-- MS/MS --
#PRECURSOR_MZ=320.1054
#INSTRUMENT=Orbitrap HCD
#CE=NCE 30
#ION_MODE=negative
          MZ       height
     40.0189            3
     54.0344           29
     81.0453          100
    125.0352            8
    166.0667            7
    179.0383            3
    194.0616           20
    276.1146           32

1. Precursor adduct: [M-H]-
2. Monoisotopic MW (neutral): 321.1125
3. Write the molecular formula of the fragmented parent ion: C15H15FN3O4-
4. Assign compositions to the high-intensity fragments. 276.1146 C14H15FN3O2-, 179.0383 C9H6FNO2-, 125.0352 C5H5N2O2-, 81.0453 C4H5N2-, 54.0344 C3H4N-
5. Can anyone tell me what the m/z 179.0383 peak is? C9H6FNO2-
6. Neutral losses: CO2 (carbon dioxide) to 276.1146
7. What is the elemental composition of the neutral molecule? C15H16FN3O4
8. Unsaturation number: 9
9. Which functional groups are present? carboxylic acid, amide, methoxy, benzene ring, pyrazole, aryl fluoride
10. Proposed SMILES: COc1ccc(C(C)NC(=O)c2c(C(=O)O)cnn2C)cc1F
